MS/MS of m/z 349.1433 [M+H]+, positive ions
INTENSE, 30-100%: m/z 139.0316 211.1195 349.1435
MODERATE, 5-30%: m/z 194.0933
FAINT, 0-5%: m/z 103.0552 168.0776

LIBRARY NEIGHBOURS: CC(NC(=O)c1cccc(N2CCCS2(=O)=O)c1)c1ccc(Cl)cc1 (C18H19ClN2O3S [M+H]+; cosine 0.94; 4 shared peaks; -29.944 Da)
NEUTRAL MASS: 348.1353
CANDIDATE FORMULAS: C14H21F5O4 (+0.1 ppm), C17H21ClN4O2 (+2.1 ppm), C10H18ClFN10O (+6.5 ppm); 83 CHNOPSFCl formulas within 10 ppm
FORMULA: C17H21ClN4O2
FRAGMENTS: 211.1195 C9H15N4O2+; 194.0933 C9H12N3O2+; 139.0316 C8H8Cl+
GROUPS: tertiary amine, benzene ring, piperazine, pyrimidine, aryl chloride
NAME: 6-{4-[1-(2-chlorophenyl)ethyl]piperazin-1-yl}-3-methyl-1,2,3,4-tetrahydropyrimidine-2,4-dione
SMILES: CC(c1ccccc1Cl)N1CCN(c2cc(=O)n(C)c(=O)[nH]2)CC1
INSTRUMENT: Bruker timsTOF Pro 2
COLLISION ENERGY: 20 eV
CCS: 187.3
